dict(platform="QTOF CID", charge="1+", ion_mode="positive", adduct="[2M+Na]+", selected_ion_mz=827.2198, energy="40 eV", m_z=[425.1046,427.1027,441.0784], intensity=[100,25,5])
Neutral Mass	402.1146
Formula	C21H20ClFN2O3
